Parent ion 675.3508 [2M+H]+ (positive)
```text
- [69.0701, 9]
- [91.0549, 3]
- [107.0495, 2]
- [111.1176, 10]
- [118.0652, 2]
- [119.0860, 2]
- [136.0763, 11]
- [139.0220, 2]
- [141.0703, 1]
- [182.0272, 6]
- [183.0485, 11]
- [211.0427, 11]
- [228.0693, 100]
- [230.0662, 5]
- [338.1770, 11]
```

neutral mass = 337.1712
formula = C18H27NO3S
fragments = 338.1770 C18H28NO3S+, 228.0693 C10H14NO3S+, 211.0427 C10H11O3S+, 183.0485 C9H11O2S+, 136.0763 C8H10NO+
smiles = C1(NC(=O)Cc2ccc(S(=O)(=O)CC)cc2)C(C)CCCC1C
name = N-(2,6-dimethylcyclohexyl)-2-[4-(ethanesulfonyl)phenyl]acetamide
instrument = Bruker timsTOF Pro 2
collision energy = 60 eV
ccs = 264.7
